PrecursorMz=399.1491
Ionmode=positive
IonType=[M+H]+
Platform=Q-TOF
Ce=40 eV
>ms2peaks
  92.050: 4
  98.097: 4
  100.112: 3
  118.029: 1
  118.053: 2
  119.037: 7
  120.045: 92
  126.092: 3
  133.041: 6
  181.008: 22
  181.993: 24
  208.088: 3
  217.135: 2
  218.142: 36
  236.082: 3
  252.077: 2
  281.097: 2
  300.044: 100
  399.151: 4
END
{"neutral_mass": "398.1413", "precursor_ion": "C20H23N4O3S+", "fragments": "300.044 C14H10N3O3S+, 218.142 C13H18N2O+, 120.045 C7H6NO+", "formula": "C20H22N4O3S", "groups": "amide, aniline nitrogen, sulfonamide, benzene ring, pyridine, piperidine", "smiles": "N(c1ccc(C(=O)N2CCCCC2C)cc1)S(=O)(=O)c1c[nH]c2ncccc12"}
